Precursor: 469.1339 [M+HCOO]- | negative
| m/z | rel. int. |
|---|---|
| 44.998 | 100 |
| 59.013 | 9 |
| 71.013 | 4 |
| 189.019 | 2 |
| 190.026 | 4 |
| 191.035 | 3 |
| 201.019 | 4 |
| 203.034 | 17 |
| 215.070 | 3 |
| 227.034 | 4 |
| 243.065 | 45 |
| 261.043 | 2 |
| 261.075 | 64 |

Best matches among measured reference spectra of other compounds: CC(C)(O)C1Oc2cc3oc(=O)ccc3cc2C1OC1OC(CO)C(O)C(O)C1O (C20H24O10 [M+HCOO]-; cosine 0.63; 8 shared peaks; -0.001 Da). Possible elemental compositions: C13H27ClF2N4O5S (-0.4 ppm), C13H20F3N8O3P (+2.1 ppm), C20H24O10 (-2.9 ppm); 118 CHNOPSFCl formulas within 5 ppm. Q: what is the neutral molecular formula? C20H24O10. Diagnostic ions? 59.013 = acetate or sugar cross-ring ion. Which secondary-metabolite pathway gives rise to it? Shikimates and Phenylpropanoids; Coumarins; Furocoumarins. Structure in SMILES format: CC(C)(O)C1Cc2cc3ccc(=O)oc3c(OC3OC(CO)C(O)C(O)C3O)c2O1. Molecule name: Rutarin. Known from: Atalantia racemosa. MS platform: Orbitrap ID-X. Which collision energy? NCE 60.
